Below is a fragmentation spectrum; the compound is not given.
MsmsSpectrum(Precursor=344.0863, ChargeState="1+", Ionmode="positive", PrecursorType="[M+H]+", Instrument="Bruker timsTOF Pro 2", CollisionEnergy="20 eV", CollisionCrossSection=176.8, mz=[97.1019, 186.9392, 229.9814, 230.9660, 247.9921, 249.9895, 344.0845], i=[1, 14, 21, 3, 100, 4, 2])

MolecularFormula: C15H22BrNO3. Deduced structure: c1(Br)cc(C)c(C(=O)NCCOC2CCCCCC2)o1.
